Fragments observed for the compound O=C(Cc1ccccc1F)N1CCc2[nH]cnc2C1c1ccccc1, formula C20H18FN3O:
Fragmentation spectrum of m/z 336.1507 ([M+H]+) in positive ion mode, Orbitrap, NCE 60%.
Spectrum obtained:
	m_z 81.044 intensity 9
	m_z 115.054 intensity 70
	m_z 129.069 intensity 98
	m_z 144.080 intensity 10
	m_z 154.065 intensity 15
	m_z 156.080 intensity 79
	m_z 168.068 intensity 45
	m_z 183.091 intensity 100
